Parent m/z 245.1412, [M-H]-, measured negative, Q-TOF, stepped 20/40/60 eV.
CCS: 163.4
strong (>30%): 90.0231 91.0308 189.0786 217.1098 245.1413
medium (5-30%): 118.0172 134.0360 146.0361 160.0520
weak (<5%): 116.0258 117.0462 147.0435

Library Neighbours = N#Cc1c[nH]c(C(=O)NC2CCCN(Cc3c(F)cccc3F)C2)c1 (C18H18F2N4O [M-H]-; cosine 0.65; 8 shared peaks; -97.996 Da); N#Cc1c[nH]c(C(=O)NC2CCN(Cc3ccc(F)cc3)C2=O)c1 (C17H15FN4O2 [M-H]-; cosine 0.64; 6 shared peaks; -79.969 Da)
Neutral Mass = 246.1481
Formula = C13H18N4O
Neutral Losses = C2H4 (ethylene) to 217.1098
Smiles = CCN(CCNC(=O)c1cc(C#N)c[nH]1)C1CC1
